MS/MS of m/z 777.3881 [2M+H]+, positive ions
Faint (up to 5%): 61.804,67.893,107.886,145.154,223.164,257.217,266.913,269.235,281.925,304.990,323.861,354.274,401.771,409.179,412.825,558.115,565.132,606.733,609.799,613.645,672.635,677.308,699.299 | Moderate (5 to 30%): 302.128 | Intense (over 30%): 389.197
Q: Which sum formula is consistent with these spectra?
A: C23H24N4O2
Q: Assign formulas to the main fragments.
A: 389.197 C23H25N4O2+, 302.128 C19H16N3O+
Q: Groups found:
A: tertiary amine; nitrile; benzene ring; morpholine
Q: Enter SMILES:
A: Cc1ccc(C(CNc2oc(-c3ccccc3)nc2C#N)N2CCOCC2)cc1
Q: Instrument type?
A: Bruker timsTOF Pro 2
Q: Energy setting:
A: 20/40/60 eV combined
Q: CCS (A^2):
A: 288.6
